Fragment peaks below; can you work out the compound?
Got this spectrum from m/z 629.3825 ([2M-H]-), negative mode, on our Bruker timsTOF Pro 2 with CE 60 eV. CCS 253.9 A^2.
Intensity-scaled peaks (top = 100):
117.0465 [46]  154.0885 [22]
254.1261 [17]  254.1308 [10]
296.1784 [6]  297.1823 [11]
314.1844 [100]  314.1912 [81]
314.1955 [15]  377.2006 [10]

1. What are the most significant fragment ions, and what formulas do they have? 254.1308 C15H16N3O-, 154.0885 C8H12NO2-, 117.0465 C7H5N2-
2. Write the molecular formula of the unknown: C18H25N3O2
3. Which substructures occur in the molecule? carboxylic acid, secondary amine, benzene ring, imidazole
4. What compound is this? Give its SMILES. CCCn1c(CNC2CCCC(C(=O)O)C2)nc2ccccc21
